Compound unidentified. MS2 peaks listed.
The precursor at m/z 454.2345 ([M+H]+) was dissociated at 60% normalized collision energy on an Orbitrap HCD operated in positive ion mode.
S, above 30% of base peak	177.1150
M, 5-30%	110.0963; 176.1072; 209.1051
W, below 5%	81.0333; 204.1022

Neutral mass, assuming [M+H]+: 454.2345 - 1.0073 = 453.2272 Da.
Within 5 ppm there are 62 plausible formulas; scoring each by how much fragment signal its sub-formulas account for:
C18H31N9O3S +0.4 ppm, 100%
C22H32FN3O6 -0.6 ppm, 100%
C23H36NO6P -1.8 ppm, 100%
C25H31N3O5 +1.9 ppm, 100%
Result: C25H31N3O5 (+1.9 ppm, RDBE 12). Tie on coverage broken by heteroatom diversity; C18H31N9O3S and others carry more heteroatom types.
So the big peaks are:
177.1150 C11H15NO+, loss of C14H17N2O4
176.1072 C11H14NO+, loss of C14H18N2O4
Which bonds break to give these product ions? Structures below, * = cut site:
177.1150 *c1cc(OC)nc(C2CCCC2)c1
176.1072 *c1cc(OC)nc(C2CCCC2)c1
Class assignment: Organoheterocyclic compounds > Azoles
Conclusion: Cenerimod, C25H31N3O5, CCc1cc(-c2noc(-c3cc(OC)nc(C4CCCC4)c3)n2)cc(C)c1OCC(O)CO.
